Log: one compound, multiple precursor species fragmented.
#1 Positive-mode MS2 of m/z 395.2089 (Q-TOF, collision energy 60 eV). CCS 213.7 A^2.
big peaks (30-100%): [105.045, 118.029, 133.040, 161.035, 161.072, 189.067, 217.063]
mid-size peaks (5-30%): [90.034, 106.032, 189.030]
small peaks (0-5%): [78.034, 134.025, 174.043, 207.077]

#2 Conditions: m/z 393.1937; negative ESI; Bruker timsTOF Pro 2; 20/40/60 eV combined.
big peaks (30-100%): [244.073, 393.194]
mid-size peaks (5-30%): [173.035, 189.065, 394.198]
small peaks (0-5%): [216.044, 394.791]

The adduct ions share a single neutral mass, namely 394.2016 from 395.2089 as [M+H]+; 394.2010 from 393.1937 as [M-H]-.
{"formula": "C22H26N4O3", "fragments": "from the [M+H]+ precursor, 189.067 C10H9N2O2+; 189.030 C9H5N2O3+; 161.072 C9H9N2O+; 161.035 C8H5N2O2+; 133.040 C7H5N2O+", "smiles": "CCn1c(=O)[nH]c2cc(C(=O)NCC(N)c3ccc(C(C)C)cc3)ccc2c1=O", "name": "N-{2-amino-2-[4-(propan-2-yl)phenyl]ethyl}-3-ethyl-2,4-dioxo-1,2,3,4-tetrahydroquinazoline-7-carboxamide"}
